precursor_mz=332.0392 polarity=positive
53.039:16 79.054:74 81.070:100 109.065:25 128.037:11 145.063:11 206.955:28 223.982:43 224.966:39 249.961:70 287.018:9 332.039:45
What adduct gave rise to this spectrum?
[M+H]+
Formula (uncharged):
C15H14BrN3O
functional_groups:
amide; pyridine; aryl bromide
Identify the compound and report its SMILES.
C=C1CC(C)(C(=O)Nc2ccc3cc(Br)cnc3n2)C1
Instrument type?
Orbitrap ID-X, MSn scans merged into one pseudo-MS2
Collision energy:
NCE 20/30/40/60 merged
